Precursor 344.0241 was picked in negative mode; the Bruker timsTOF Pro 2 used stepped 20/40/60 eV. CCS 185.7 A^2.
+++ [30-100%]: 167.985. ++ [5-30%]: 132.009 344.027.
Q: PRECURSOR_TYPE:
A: [M-H]-
Q: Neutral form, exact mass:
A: 345.0316
Q: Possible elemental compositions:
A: C16H9ClFN3O3 (-0.8 ppm), C8H14F2N5O2PS2 (+5.6 ppm), C13H13Cl2N3O4 (+8.9 ppm); 111 CHNOPSFCl formulas within 10 ppm
Q: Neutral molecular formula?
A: C16H9ClFN3O3
Q: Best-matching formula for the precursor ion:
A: C16H8ClFN3O3-
Q: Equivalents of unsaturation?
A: 13
Q: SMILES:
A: o1c(=O)n(Cc2nc(-c3ccc(F)cc3)no2)c2ccc(Cl)cc12
Q: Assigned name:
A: 6-chloro-3-{[3-(4-fluorophenyl)-1,2,4-oxadiazol-5-yl]methyl}-2,3-dihydro-1,3-benzoxazol-2-one
